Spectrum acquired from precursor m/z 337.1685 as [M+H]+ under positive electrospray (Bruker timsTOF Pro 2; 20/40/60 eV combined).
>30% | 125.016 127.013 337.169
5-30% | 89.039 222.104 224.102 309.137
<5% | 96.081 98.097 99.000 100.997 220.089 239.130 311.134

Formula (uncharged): C18H25ClN2O2
Translate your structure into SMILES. O=C(NCC1CCN(Cc2ccccc2Cl)CC1)C1(O)CCC1
